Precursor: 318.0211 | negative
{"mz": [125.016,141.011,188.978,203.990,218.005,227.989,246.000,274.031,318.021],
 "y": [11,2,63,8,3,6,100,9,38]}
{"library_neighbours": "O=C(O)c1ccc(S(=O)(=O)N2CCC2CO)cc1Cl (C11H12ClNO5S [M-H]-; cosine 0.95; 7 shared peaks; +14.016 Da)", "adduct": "[M-H]-", "candidate_formulas": "C12H14ClNO5S (+0.8 ppm), C9H15ClFNO6S (-2.8 ppm), C13H7ClFN5O2 (+3.6 ppm), C8H12F2NO8P (+4.8 ppm), C10H13ClF3NO3S (+8.5 ppm); 82 CHNOPSFCl formulas within 10 ppm", "formula": "C12H14ClNO5S", "precursor_ion": "C12H13ClNO5S-", "fragments": "274.031 C11H13ClNO3S-, 246.000 C9H9ClNO3S-, 203.990 C7H7ClNO2S-, 188.978 C7H6ClO2S-, 125.016 C7H6Cl-", "groups": "carboxylic acid, alcohol, sulfonamide, benzene ring, aryl chloride", "smiles": "Cc1c(Cl)cc(C(=O)O)cc1S(=O)(=O)N1CCC1CO", "instrument": "Bruker timsTOF Pro 2", "collision_energy": "stepped 20/40/60 eV", "ccs": "165.1"}
